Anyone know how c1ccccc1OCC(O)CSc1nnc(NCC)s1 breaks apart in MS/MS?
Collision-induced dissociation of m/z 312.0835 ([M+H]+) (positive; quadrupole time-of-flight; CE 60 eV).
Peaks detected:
77.039 = 999 <C6H5+>; 105.070 = 308 <C8H9+>; 79.055 = 286 <C6H7+>; 103.055 = 244 <C8H7+>; 103.033 = 125; 88.022 = 123; 162.016 = 88 <C4H8N3S2+>; 128.028 = 66 <C4H6N3S+>; 94.042 = 65; 186.016 = 61 <C6H8N3S2+>;
101.017 = 59; 91.055 = 59 <C7H7+>; 95.049 = 58 <C6H7O+>; 115.055 = 54 <C9H7+>; 107.050 = 43 <C7H7O+>; 75.002 = 40; 71.061 = 38; 133.984 = 33 <C2H4N3S2+>; 70.053 = 26
